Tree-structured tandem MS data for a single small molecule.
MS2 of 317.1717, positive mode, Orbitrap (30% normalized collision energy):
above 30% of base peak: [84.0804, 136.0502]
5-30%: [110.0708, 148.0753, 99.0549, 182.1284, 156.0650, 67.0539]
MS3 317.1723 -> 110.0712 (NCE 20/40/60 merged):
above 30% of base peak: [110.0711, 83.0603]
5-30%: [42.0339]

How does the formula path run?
C15H21N6O2+ -(C10H13N3O2)-> C5H8N3+
1. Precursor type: [M+H]+
2. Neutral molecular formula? C15H20N6O2
3. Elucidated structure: Cn1cc(OC2CCCC2NC(=O)Nc2cnc(C)nc2)cn1
